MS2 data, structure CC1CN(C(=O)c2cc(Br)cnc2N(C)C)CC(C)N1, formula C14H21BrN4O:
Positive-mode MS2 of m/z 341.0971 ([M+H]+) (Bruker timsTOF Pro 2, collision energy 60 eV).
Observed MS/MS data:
<mz>76.018 78.034 79.042 92.037 93.058 119.061 128.933 155.945 157.960 169.961 170.956 171.976 172.971 183.964 198.987 226.982</mz>
<height>9 6 8 4 8 28 5 100 25 16 5 10 7 8 21 23</height>
<ion>"" "C5H4N+" "C5H5N+" "C5H4N2+" "" "C7H7N2+" "" "C5H3BrN+" "C5H5BrN+" "C6H5BrN+" "C5H4BrN2+" "" "" "C6H5BrN2+" "C7H8BrN2+" "C8H8BrN2O+"</ion>
